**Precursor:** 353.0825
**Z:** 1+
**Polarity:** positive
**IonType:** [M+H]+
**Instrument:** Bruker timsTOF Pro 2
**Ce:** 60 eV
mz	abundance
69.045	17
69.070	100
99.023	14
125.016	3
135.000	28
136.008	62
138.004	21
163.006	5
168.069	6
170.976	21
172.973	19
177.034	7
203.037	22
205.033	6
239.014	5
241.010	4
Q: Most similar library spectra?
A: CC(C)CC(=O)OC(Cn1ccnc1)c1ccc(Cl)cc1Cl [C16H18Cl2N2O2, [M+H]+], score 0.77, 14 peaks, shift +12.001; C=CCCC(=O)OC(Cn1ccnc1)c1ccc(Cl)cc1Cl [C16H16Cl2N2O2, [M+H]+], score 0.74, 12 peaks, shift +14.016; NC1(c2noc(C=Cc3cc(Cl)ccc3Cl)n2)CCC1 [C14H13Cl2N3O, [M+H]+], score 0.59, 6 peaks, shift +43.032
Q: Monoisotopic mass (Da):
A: 352.0745
Q: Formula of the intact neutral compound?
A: C17H18Cl2N2O2
Q: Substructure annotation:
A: ester, benzene ring, imidazole, aryl chloride
Q: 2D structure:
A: O=C(OC(Cn1ccnc1)c1ccc(Cl)cc1Cl)C1CCCC1
